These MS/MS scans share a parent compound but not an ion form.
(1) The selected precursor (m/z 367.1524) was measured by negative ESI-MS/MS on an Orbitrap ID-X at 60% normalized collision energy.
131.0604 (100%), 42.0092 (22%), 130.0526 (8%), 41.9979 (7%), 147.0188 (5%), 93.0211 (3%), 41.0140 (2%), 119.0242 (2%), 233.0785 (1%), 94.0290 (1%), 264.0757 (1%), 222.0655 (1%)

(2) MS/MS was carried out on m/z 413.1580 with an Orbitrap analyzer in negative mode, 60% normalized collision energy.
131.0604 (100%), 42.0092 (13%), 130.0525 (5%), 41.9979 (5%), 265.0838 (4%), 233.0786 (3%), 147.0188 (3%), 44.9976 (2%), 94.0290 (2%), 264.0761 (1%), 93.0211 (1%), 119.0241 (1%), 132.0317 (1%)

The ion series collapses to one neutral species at 368.1597 from 367.1524 as [M-H]-, 368.1598 from 413.1580 as [M+HCOO]-.
Formula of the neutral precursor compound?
C18H20N6O3
Formula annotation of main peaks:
from the [M+HCOO]- precursor, 265.0838 C13H9N6O-, 233.0786 C9H9N6O2-, 41.9979 CNO-
Deduced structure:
COCCOc1cc(C(=O)NCc2nnnn2-c2ccc(C)cc2)ccn1
